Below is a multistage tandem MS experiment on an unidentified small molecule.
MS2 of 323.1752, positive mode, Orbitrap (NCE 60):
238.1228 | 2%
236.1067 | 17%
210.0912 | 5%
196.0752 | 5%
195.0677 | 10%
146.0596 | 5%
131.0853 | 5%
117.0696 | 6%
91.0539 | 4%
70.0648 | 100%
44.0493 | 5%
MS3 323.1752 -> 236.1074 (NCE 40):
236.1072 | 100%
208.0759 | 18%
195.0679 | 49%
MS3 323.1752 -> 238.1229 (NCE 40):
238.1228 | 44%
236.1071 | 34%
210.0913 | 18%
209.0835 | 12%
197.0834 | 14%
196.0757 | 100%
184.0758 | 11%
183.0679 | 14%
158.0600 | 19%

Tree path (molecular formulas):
C20H23N2O2+ -(C4H9NO)-> C16H14NO+
C20H23N2O2+ -(C4H7NO)-> C16H16NO+
ADDUCT	[M+H]+
FORMULA	C20H22N2O2
CLASS	Gelsemium alkaloids
SMILES	C=CC12CN(C)C3C4COC(CC41)C1(C(=O)Nc4ccccc41)C32
NAME	Gelsemine
